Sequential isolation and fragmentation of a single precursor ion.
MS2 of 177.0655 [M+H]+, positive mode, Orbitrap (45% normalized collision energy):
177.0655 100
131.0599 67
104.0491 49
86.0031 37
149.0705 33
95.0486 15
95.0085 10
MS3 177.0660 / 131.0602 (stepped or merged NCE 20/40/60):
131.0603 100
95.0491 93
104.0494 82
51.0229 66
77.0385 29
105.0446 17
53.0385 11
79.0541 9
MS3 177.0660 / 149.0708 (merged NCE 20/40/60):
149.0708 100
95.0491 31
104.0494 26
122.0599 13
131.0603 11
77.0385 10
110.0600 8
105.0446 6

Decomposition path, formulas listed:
C9H9N2O2+, minus CH2O2 gives C8H7N2+
C9H9N2O2+, minus CO gives C8H9N2O+
Q: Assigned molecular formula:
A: C9H8N2O2
Q: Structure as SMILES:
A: Cc1ccn2cc(C(=O)O)nc2c1
